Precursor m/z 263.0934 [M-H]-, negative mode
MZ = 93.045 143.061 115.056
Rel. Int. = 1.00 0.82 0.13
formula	C15H12N4O
fragments	143.061 C9H7N2-, 93.045 C5H5N2-
smiles	O=C(Nc1ccncc1)c1c[nH]nc1-c1ccccc1
instrument	Bruker timsTOF Pro 2
collision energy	40 eV
ccs	161.8
